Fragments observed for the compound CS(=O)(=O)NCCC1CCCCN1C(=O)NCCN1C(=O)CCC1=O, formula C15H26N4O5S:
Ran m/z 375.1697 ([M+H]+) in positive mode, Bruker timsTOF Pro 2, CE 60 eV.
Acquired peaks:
84.082:15 95.086:5 108.012:5 110.097:4 112.077:45 126.056:5 138.092:4 155.119:100
